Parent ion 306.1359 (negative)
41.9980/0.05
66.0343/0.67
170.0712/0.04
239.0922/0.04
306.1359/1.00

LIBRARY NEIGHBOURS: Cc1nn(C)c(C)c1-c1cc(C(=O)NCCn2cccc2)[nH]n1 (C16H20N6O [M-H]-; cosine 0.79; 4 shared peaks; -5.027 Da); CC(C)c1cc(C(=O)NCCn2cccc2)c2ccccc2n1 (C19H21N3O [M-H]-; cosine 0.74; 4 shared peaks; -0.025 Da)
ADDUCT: [M-H]-
CANDIDATE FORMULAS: C13H22FNO6 (+0.2 ppm), C17H17N5O (-0.4 ppm), C17H25NS2 (+1.1 ppm); 12 CHNOPSFCl formulas within 5 ppm
FORMULA: C17H17N5O
FRAGMENTS: 239.0922 C13H11N4O-; 170.0712 C10H8N3-; 66.0343 C4H4N-; 41.9980 CNO-
DIAGNOSTIC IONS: 41.9980 = cyanate
SMILES: O=C(NCCn1cccc1)c1cccc(Nc2ncccn2)c1
INSTRUMENT: Orbitrap ID-X
COLLISION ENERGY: stepped or merged NCE 20/45/60
